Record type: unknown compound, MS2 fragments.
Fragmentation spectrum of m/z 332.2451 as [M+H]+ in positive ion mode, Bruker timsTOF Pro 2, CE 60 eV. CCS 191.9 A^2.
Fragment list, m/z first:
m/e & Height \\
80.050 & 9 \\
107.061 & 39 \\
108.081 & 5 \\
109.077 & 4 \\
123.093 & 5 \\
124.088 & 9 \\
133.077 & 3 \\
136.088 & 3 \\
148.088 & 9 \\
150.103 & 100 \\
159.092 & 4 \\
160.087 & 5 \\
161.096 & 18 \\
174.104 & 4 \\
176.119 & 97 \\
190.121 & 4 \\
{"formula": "C18H29N5O", "smiles": "Cc1cnc(N2CCN(C(C)C(=O)NC3CCCC3)CC2)nc1C", "name": "N-cyclopentyl-2-[4-(4,5-dimethylpyrimidin-2-yl)piperazin-1-yl]propanamide"}
